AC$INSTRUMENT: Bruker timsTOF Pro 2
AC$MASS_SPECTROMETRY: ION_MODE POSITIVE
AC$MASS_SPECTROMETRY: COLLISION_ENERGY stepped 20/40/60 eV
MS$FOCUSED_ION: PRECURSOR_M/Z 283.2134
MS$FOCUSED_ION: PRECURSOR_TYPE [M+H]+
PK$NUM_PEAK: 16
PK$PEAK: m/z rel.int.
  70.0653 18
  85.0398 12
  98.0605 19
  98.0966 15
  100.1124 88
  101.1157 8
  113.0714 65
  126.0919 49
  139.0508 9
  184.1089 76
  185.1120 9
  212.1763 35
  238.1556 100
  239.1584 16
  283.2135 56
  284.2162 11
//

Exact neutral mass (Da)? 282.2056. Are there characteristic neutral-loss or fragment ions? 70.0653 = pyrrolinium (proline/pyrrolidine immonium). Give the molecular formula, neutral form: C14H26N4O2. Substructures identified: urea; pyrrolidine. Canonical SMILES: C=C(C)CN(CC)C(=O)NC1CCN(C(=O)NCC)C1. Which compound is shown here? N-ethyl-3-{[ethyl(2-methylprop-2-en-1-yl)carbamoyl]amino}pyrrolidine-1-carboxamide.
